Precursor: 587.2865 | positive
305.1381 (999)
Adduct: [2M+Na]+
Formula: C16H18N4O
Instrument: Bruker timsTOF Pro 2
Collision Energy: stepped 20/40/60 eV
Ccs: 233.0
